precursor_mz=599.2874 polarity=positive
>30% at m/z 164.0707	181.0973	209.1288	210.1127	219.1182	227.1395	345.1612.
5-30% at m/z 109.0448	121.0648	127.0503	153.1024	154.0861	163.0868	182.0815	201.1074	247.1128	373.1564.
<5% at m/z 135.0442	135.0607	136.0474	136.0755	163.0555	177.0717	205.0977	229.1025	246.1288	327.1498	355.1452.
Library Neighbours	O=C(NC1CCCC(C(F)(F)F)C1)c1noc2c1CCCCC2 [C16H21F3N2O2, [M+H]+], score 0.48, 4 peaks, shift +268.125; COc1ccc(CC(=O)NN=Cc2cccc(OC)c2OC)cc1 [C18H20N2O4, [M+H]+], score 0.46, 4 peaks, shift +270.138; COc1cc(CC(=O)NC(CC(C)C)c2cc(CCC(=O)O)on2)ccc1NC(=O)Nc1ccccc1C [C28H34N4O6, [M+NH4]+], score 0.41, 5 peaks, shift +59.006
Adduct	[M+H]+
Neutral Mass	598.2803
Formula	C31H39FN4O7
Diagnostic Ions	109.0448 = fluorobenzyl
Smiles	CCOC(=O)C=CC(CC1CCNC1=O)NC(=O)C(CC(=O)C(NC(=O)c1cc(C)on1)C(C)C)Cc1ccc(F)cc1
Name	Rupintrivir
Instrument	Orbitrap ID-X
Collision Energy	NCE 30
